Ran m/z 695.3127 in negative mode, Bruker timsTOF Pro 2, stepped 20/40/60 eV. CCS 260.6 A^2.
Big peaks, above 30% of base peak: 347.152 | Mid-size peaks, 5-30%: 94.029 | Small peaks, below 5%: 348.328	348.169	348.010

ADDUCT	[2M-H]-
NEUTRAL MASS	348.1586
FORMULA	C20H20N4O2
GROUPS	amide; benzene ring; pyridine; pyrazole
SMILES	n1cc(C)c(NC(=O)c2cccnc2O)n1C1CCCc2ccccc21
